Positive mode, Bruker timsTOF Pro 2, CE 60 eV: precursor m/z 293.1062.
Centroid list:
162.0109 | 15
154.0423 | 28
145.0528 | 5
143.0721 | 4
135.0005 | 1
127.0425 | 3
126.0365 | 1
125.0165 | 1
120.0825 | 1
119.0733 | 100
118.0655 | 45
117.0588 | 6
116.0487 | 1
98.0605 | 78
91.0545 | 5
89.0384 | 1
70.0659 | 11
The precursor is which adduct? [M+H]+. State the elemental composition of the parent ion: C15H18ClN2O2+. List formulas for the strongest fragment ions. 162.0109 C9H5ClN+, 154.0423 C8H9ClN+, 119.0733 C8H9N+, 118.0655 C8H8N+, 98.0605 C5H8NO+. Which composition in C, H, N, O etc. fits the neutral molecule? C15H17ClN2O2. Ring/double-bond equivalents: 8. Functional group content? amide; lactam; benzene ring; aryl chloride. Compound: 6-[2-(6-chloro-2,3-dihydro-1H-indol-1-yl)-2-oxoethyl]piperidin-2-one. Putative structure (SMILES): O=C1CCCC(CC(=O)N2CCc3ccc(Cl)cc32)N1.
